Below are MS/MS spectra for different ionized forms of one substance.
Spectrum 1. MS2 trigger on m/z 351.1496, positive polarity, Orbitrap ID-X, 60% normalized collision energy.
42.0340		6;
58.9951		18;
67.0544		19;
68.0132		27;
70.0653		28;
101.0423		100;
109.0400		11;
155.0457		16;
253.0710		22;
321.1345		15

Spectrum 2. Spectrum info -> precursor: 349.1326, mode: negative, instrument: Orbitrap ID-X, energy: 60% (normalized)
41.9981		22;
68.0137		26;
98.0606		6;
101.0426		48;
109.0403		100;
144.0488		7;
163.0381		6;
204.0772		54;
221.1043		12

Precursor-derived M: 350.1423 from 351.1496 as [M+H]+, 350.1399 from 349.1326 as [M-H]-.
{"formula": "C16H22N4O3S", "fragments": "from the [M+H]+ precursor, 101.0423 C5H9S+; 70.0653 C4H8N+; 68.0132 C3H2NO+; 67.0544 C5H7+; 58.9951 C2H3S+", "smiles": "Cc1nc(C(=O)N2CCC(NC(=O)C3CCCSC3)C2)cc(=O)[nH]1"}
